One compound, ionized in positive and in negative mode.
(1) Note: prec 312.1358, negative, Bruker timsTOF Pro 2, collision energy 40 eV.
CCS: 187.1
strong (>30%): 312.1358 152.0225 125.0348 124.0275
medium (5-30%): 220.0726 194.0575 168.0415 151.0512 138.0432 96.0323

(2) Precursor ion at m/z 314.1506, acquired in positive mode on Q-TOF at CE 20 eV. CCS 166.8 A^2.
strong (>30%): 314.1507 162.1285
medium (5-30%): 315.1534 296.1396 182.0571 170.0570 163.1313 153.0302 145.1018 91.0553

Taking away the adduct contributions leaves 313.1431 from 312.1358 as [M-H]-, 313.1433 from 314.1506 as [M+H]+.
Elemental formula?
C17H19N3O3
Peak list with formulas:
from the [M+H]+ precursor, 182.0571 C7H8N3O3+, 170.0570 C6H8N3O3+, 162.1285 C11H16N+, 153.0302 C6H5N2O3+, 145.1018 C11H13+
Structure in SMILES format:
Cn1c(=O)[nH]cc(C(=O)N2CCCC2Cc2ccccc2)c1=O
